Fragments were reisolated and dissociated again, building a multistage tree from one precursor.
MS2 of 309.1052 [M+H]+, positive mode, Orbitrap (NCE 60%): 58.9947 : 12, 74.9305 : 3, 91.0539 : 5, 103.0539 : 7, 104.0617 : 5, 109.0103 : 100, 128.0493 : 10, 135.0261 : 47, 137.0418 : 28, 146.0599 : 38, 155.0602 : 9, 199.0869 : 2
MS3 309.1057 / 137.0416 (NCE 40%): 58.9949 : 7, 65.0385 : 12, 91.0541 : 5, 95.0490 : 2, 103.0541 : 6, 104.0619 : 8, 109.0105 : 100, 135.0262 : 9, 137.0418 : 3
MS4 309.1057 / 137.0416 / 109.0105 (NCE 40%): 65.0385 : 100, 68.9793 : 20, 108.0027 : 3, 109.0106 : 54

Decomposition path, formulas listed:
C18H17N2OS+, minus C10H8N2O gives C8H9S+, minus C2H4 gives C6H5S+
FORMULA	C18H16N2OS
SMILES	O=C(NCCSc1ccccc1)c1ccc2ccccc2n1
